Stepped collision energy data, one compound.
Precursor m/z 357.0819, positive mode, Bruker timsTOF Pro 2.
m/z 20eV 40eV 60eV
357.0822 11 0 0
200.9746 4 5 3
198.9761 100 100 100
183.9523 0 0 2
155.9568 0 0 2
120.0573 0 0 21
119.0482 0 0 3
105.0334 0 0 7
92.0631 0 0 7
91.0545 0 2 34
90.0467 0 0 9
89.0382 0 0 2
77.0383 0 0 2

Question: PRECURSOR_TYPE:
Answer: [M+H]+
Question: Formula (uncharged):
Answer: C15H21BrN2O3
Question: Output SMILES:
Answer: COCC1(C(N)=O)CCCN1Cc1ccc(OC)cc1Br
Question: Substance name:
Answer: 1-[(2-bromo-4-methoxyphenyl)methyl]-2-(methoxymethyl)pyrrolidine-2-carboxamide
